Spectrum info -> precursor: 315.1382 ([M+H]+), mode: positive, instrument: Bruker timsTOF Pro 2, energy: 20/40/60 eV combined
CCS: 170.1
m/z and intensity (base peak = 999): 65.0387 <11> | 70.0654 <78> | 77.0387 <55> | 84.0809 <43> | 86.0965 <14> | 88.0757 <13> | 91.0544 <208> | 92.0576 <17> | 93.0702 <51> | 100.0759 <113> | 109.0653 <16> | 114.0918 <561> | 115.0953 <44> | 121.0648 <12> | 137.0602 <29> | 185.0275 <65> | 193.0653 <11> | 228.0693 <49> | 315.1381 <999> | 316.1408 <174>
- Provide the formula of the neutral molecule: C14H22N2O4S
- Inferred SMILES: COc1ccc(C)cc1S(=O)(=O)NCCN1CCOCC1
